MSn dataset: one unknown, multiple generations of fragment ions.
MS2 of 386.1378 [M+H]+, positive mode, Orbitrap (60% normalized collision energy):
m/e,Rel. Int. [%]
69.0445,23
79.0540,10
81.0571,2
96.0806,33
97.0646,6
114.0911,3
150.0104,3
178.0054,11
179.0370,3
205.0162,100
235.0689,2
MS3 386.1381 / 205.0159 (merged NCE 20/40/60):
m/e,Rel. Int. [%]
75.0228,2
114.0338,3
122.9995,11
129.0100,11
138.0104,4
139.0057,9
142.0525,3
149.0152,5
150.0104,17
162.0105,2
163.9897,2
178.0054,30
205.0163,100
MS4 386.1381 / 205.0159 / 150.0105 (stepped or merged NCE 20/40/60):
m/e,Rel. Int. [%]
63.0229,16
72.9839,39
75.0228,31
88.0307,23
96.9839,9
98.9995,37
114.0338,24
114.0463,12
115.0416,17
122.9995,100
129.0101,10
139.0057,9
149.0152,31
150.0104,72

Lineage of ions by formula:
C19H21ClN5O2+, minus C9H15N3O gives C10H6ClN2O+, minus C2HNO gives C8H5ClN+
{"formula": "C19H20ClN5O2", "smiles": "O=C(NC1CC(Cn2ccnc2)CC1O)c1cn[nH]c1-c1ccc(Cl)cc1"}
